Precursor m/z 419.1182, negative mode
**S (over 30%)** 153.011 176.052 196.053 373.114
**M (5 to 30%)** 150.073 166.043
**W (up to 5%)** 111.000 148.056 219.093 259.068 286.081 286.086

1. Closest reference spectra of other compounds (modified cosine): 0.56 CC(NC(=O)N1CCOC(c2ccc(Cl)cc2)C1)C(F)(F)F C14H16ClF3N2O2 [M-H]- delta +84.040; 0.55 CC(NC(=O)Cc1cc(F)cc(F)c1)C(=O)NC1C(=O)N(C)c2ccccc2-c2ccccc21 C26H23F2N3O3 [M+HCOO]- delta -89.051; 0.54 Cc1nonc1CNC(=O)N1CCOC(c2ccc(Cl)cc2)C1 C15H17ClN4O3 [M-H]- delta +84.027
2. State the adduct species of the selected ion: [M+HCOO]-
3. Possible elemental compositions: C20H20ClFN2O2 (+0.7 ppm), C22H19N2O2P (+4.2 ppm), C14H22ClF3N2O4 (-5.4 ppm), C20H19FO6 (+9.2 ppm); 119 CHNOPSFCl formulas within 10 ppm
4. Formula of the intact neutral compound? C20H20ClFN2O2
5. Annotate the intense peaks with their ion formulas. 373.114 C20H19ClFN2O2-; 196.053 C10H11ClNO-; 176.052 C10H7FNO-; 166.043 C9H9ClN-; 153.011 C8H6ClO-
6. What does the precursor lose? CH2O2 (formic acid from the adduct) to 373.114
7. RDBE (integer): 11
8. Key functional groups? urea, benzene ring, morpholine, aryl fluoride, aryl chloride
9. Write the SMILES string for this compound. O=C(NC1CC1c1cccc(F)c1)N1CCOC(c2ccc(Cl)cc2)C1
10. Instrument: Bruker timsTOF Pro 2
11. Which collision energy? stepped 20/40/60 eV
12. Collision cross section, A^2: 203.8
